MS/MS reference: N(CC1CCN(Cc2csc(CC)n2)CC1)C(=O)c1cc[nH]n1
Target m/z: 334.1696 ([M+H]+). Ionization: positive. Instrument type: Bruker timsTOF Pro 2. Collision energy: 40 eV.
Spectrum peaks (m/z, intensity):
- tall [above 30% of base peak]: 126.0378
- medium [5-30%]: 70.9960 96.0815 223.1273
- short [below 5%]: 98.0975 110.0971 162.1032 207.1242 220.0545 221.1404 334.1706
